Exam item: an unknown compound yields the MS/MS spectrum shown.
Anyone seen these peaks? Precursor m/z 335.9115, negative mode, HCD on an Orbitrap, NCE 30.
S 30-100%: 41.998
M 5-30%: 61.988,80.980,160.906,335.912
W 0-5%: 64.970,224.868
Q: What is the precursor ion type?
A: [M-H]-
Q: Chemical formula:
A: C8H8BrN3O3S2
Q: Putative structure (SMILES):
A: Cc1noc(CNS(=O)(=O)c2ccc(Br)s2)n1
